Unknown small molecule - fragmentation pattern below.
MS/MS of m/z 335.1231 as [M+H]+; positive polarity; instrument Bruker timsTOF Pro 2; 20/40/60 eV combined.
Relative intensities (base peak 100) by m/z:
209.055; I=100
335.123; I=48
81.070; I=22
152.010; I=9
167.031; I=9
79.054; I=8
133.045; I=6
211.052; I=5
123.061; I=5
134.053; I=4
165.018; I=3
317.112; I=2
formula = C17H19FN2O2S
smiles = Cc1sc(NC(=O)C2CCC(O)CC2)nc1-c1ccc(F)cc1
